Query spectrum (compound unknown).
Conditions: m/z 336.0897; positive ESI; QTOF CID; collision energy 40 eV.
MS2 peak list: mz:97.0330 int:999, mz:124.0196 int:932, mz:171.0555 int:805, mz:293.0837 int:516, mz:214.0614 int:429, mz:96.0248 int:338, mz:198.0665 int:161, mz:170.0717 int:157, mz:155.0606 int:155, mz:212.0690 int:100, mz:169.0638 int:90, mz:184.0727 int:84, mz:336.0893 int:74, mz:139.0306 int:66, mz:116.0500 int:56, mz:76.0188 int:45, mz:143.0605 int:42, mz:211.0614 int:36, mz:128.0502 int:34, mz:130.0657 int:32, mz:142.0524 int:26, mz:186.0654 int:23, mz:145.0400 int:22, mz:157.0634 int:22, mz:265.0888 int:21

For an [M+H]+ ion, the uncharged species has mass 336.0897 - 1.0073 = 335.0824 Da.
Formula: C17H10FN5O2, +1.7 ppm, RDBE 15 (one of 80 candidates at 10 ppm).
Fragment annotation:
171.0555 C10H7N2O+, loss of C7H4FN3O
155.0606 C10H7N2+, loss of C7H4FN3O2
143.0605 C9H7N2+, loss of C8H4FN3O2
97.0330 C5H4FN+, loss of C12H7N4O2
96.0248 C5H3FN+, loss of C12H8N4O2
Pieces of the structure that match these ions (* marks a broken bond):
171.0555 *c1ccc(Oc2ncccn2)cc1
97.0330 *c1ccncc1F
96.0248 *c1ccncc1F
Annotated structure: 2-{4-[5-(3-fluoropyridin-4-yl)-1,2,4-oxadiazol-3-yl]phenoxy}pyrimidine (C17H10FN5O2), Fc1cnccc1-c1nc(-c2ccc(Oc3ncccn3)cc2)no1
